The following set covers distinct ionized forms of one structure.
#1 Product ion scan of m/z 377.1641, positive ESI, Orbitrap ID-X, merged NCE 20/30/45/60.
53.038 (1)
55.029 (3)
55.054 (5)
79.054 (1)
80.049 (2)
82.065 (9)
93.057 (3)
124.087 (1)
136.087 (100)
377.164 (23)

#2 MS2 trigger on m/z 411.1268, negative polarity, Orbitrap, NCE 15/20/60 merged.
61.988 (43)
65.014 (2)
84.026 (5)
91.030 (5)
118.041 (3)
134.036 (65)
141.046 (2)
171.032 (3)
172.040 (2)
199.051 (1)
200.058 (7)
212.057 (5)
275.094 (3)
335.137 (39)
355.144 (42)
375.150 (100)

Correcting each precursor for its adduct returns 376.1568 from 377.1641 as [M+H]+; 376.1574 from 411.1268 as [M+Cl]-.
{"formula": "C16H18F2N8O", "fragments": "from the [M+Cl]- precursor, 375.150 C16H17F2N8O-, 355.144 C16H16FN8O-, 335.137 C16H15N8O-, 200.058 C9H6N5O-, 134.036 C6H4N3O-", "smiles": "O=C(Nc1cnn(Cc2nnc3n2CCCC3)c1)c1ccnn1CC(F)F"}
